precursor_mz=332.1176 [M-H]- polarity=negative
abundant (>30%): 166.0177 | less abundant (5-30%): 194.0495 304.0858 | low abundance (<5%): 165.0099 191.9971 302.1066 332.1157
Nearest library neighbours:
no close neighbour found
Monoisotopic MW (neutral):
333.1244
Formulas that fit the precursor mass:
C17H20ClN3O2 (+1.4 ppm), C13H13F2N9 (-4.0 ppm), C18H23NOS2 (+8.3 ppm); 57 CHNOPSFCl formulas within 10 ppm
Neutral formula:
C17H20ClN3O2
Looking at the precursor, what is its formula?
C17H19ClN3O2-
Proposed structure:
CCn1c(NC(=O)C2CC23CCOCC3)nc2cc(Cl)ccc21
Instrument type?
Bruker timsTOF Pro 2
Collision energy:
40 eV
Collision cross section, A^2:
193.2
